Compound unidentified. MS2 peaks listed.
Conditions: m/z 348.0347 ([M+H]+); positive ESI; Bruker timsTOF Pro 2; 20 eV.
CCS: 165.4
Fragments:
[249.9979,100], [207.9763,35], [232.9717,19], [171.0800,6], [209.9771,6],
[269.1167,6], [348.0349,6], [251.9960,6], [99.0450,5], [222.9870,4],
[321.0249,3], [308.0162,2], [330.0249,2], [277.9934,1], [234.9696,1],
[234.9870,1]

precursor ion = C15H15BrN3O2+
fragments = 269.1167 C15H15N3O2+; 249.9979 C10H9BrN3+; 207.9763 C9H7BrN+
neutral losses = Br (a bromine radical) to 269.1167
formula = C15H14BrN3O2
groups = benzene ring, indole, aryl bromide
smiles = Brc1ccc2[nH]cc(Cc3noc(C4CCOC4)n3)c2c1
